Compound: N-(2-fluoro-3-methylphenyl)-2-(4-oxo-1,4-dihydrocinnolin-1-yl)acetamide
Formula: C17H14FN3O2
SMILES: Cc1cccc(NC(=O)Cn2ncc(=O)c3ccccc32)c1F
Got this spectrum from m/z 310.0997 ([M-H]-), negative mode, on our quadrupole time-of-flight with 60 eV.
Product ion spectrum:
Big peaks (30-100%): 145.0409
Mid-size peaks (5-30%): 77.0396; 102.0351
Small peaks (0-5%): 124.0550; 129.0451; 131.0369; 132.0442
Collision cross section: 173.7
